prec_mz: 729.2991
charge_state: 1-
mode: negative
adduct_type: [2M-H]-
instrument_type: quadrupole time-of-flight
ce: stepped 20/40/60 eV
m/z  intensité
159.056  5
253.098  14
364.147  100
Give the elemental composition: C21H20FN3O2. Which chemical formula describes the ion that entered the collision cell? C42H39F2N6O4-. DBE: 13. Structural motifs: amide; benzene ring; indole; piperidine; aryl fluoride. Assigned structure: C1CN(C(=O)c2cc3ccccc3[nH]2)CCC1C(=O)Nc1ccc(F)cc1.
